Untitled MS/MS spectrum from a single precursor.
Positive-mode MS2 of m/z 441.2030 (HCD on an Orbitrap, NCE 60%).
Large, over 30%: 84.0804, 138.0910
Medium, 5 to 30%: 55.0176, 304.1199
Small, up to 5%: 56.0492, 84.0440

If [M+H]+ is correct, the neutral compound is 441.2030 - 1.0073 = 440.1957 Da.
Mass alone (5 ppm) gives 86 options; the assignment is C25H24N6O2, error -0.8 ppm, RDBE 17.
Annotated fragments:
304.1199 C17H14N5O+, loss of C8H11NO
138.0910 C8H12NO+, loss of C17H13N5O
84.0804 C5H10N+, loss of C20H15N5O2; tetrahydropyridinium (piperidine type)
56.0492 C3H6N+, loss of C22H19N5O2
55.0176 C3H3O+, loss of C22H22N6O
Answer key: Ibrutinib (C25H24N6O2); SMILES C=CC(=O)N1CCCC(n2nc(-c3ccc(Oc4ccccc4)cc3)c3c(N)ncnc32)C1
